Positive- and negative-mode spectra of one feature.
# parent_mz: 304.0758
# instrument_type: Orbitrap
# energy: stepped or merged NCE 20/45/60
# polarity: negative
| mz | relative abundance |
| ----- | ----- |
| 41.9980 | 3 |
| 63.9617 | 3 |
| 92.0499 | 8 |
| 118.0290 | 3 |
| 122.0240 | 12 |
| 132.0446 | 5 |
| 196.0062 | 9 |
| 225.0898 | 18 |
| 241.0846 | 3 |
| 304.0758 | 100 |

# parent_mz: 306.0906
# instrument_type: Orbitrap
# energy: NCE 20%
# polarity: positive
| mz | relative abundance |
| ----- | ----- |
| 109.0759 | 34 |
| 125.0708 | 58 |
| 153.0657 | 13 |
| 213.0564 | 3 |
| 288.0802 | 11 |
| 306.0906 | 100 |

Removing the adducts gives 305.0831 from 304.0758 as [M-H]-, 305.0833 from 306.0906 as [M+H]+.
FORMULA	C14H15N3O3S
FRAGMENTS	from the [M+H]+ precursor, 288.0802 C14H14N3O2S+, 109.0759 C6H9N2+
SMILES	Cc1cc(C)nc(C(=O)Nc2ccc(S(C)(=O)=O)cc2)n1
